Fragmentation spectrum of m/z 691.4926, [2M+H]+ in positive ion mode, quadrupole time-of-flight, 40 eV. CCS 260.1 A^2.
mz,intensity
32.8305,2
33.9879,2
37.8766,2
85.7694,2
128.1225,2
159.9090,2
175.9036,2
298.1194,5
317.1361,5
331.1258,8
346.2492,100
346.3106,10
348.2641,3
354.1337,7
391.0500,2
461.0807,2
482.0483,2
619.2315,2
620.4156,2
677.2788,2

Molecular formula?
C20H31N3O2
Fragment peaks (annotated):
346.2492 C20H32N3O2+
Elucidated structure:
CN1CCN(Cc2cccc(C(=O)NC3CCCOC3(C)C)c2)CC1
